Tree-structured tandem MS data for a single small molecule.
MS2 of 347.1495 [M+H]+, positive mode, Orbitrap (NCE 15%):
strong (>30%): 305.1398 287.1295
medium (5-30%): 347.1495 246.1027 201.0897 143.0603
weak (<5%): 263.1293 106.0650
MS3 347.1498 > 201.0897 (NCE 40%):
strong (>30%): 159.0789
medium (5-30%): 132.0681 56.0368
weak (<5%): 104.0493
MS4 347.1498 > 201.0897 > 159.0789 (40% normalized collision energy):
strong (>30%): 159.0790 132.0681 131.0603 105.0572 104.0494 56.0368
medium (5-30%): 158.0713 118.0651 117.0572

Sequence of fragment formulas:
C20H19N4O2+ -(C9H8NO)-> C11H11N3O+ -(C2H2O)-> C9H9N3+
Best-fit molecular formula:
C20H18N4O2
Best-matching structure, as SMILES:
CC(=O)N1c2nc(-c3ccccc3)cn2N(C(C)=O)C1c1ccccc1
